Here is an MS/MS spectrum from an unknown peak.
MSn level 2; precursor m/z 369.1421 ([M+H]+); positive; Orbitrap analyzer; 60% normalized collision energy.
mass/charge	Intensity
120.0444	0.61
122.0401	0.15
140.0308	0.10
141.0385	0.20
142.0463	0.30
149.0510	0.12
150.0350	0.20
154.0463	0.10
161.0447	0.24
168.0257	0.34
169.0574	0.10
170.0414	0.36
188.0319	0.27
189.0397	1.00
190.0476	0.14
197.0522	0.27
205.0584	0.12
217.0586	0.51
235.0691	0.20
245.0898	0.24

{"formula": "C18H19F3N2O3", "smiles": "COc1ccc(OCCCn2nc(C3CC3)cc(C(F)(F)F)c2=O)cc1"}
